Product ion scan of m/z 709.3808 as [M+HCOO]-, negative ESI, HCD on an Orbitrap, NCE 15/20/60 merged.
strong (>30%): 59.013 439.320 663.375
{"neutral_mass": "664.3823", "formula": "C36H56O11", "fragments": "663.375 C36H55O11-; 439.320 C29H43O3-; 59.013 C2H3O2-", "smiles": "CC1(C)CCC2(C(=O)OC3OC(CO)C(O)C(O)C3O)CCC3(C)C(=CCC4C5(C)CCC(O)C(C)(C(=O)O)C5CCC43C)C2C1O", "name": "Ilexhainanoside D", "reported_from": "Ilex hainanensis"}
